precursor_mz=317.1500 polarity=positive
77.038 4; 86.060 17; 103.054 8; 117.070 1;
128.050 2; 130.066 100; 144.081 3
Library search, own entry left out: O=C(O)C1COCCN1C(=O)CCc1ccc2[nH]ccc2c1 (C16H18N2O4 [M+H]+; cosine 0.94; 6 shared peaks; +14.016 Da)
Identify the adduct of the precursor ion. [M+H]+
Formulas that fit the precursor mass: C17H20N2O4 (+1.3 ppm), C9H24N4O6S (+3.4 ppm), C11H21N6O3P (+4.6 ppm); 46 CHNOPSFCl formulas within 10 ppm
Molecular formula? C17H20N2O4
Translate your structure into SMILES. O=C(O)CC1COCCN1C(=O)CCc1ccc2[nH]ccc2c1
MS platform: Bruker timsTOF Pro 2
Collision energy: 60 eV
CCS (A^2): 173.5
